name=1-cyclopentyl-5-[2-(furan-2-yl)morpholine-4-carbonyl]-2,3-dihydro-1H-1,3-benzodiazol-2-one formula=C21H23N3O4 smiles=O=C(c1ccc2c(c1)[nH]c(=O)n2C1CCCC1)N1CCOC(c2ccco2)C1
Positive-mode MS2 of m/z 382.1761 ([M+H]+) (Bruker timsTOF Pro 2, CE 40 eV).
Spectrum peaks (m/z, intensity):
161.0353 , 100 C8H5N2O2+
229.0979 , 33 C13H13N2O2+
133.0402 , 8 C7H5N2O+
227.0821 , 7 C13H11N2O2+
199.0875 , 5 C12H11N2O+
228.0783 , 5 C12H10N3O2+
296.1036 , 4 C16H14N3O3+
184.0589 , 4
209.0717 , 3 C13H9N2O+
185.0713 , 3 C11H9N2O+
241.0620 , 2 C13H9N2O3+
95.0134 , 2 C5H3O2+
Ion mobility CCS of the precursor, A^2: 196.9
